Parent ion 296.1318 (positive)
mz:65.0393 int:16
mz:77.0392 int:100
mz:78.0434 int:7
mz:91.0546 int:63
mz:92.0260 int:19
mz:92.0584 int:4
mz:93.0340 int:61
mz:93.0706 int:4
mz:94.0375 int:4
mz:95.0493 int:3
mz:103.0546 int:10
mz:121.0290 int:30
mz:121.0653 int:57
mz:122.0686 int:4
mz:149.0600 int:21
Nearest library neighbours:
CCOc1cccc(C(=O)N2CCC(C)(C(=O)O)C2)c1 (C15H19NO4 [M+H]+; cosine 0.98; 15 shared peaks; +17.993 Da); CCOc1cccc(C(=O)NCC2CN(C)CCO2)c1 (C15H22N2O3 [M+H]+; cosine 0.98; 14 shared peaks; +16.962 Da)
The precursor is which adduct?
[M+H]+
Anyone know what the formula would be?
C15H21NO3S
Which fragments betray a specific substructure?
77.0392 = phenyl
Equivalents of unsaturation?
6
In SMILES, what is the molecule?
CCOc1cccc(C(=O)N2CCC(C)S(=O)CC2)c1
MS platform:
Bruker timsTOF Pro 2
Collision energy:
60 eV
Collision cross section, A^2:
168.8
